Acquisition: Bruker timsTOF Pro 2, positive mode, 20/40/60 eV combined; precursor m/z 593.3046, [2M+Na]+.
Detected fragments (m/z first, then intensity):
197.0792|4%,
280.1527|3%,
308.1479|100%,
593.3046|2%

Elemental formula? C14H23NO5
Can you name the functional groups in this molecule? carboxylic acid, amide, pyrrolidine
Best-matching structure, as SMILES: CC(OCC1CCCO1)C(=O)N1CCCC1(C)C(=O)O
Proposed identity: 2-methyl-1-{2-[(oxolan-2-yl)methoxy]propanoyl}pyrrolidine-2-carboxylic acid
